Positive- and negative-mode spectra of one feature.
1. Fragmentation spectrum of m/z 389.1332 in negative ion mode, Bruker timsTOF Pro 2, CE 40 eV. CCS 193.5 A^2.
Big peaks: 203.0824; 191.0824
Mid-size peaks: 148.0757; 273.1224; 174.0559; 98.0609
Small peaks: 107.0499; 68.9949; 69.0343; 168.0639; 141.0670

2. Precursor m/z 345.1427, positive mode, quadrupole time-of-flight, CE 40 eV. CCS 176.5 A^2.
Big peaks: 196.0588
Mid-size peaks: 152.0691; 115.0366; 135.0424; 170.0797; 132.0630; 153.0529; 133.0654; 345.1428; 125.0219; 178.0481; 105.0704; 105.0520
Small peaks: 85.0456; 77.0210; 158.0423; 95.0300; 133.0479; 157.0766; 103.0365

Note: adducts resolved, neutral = 344.1350 from 389.1332 as [M+HCOO]-, 344.1354 from 345.1427 as [M+H]+.
Question: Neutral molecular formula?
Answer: C16H19F3N2O3
Question: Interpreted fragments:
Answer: from the [M+HCOO]- precursor, 273.1224 C13H16F3N2O-, 203.0824 C11H11N2O2-, 191.0824 C10H11N2O2-, 174.0559 C10H8NO2-, 148.0757 C9H10NO-
Question: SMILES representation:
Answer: O=C(NC1COc2ccccc2C1)N1CCC(O)(C(F)(F)F)CC1
Question: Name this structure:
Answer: N-(3,4-dihydro-2H-1-benzopyran-3-yl)-4-hydroxy-4-(trifluoromethyl)piperidine-1-carboxamide
